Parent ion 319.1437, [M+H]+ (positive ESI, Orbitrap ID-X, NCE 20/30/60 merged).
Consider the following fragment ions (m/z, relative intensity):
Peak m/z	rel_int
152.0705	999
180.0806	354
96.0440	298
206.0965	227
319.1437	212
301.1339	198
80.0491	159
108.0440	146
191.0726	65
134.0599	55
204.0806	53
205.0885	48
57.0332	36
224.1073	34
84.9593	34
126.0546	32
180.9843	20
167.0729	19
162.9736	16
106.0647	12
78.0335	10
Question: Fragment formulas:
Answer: 180.0806 C13H10N+; 152.0705 C8H10NO2+; 96.0440 C5H6NO+
Question: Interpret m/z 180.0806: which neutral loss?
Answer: C7H9NO2
Question: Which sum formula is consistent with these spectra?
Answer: C20H18N2O2
Question: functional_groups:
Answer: alcohol, benzene ring, pyridine, indole
Question: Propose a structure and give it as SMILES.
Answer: OC(COc1ccccn1)Cn1c2ccccc2c2ccccc21
